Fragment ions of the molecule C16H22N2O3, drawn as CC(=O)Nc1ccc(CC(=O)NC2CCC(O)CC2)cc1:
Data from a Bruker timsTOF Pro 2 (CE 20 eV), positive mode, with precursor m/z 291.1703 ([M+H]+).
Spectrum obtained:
98.097 68 C6H12N+
106.067 4 C7H8N+
134.063 4 C8H8NO+
148.077 58 C9H10NO+
176.071 67 C10H10NO2+
193.086 5
193.090 10
193.097 21 C10H13N2O2+
194.099 19 C14H12N+
273.162 100 C16H21N2O2+
274.146 2 C16H20NO3+
275.170 6
276.162 3
Collision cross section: 176.0
